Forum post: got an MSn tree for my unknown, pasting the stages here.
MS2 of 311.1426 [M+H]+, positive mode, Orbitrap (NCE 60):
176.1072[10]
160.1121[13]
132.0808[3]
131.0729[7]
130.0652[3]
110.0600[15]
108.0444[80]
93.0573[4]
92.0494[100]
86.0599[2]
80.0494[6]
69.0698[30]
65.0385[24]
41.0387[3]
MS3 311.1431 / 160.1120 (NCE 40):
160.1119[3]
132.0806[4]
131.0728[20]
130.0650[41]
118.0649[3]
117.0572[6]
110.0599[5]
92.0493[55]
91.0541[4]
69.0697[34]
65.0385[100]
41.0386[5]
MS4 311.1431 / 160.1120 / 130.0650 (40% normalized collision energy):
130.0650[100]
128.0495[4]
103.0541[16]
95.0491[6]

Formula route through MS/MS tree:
C15H23N2O3S+, minus C4H9NO3S gives C11H14N+, minus C2H6 gives C9H8N+
Determine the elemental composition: C15H22N2O3S
In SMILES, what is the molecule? O=S(=O)(c1ccc(NC2CCCC2)cc1)N1CCOCC1
